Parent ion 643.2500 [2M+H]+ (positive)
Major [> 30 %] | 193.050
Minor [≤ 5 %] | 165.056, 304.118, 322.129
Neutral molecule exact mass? 321.1212. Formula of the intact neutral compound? C16H19NO6. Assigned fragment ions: 193.050 C10H9O4+. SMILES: COc1cc(C(=O)N2CCCC(C(=O)O)C2)cc2c1OCCO2. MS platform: Bruker timsTOF Pro 2. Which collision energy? 60 eV. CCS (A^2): 231.6.
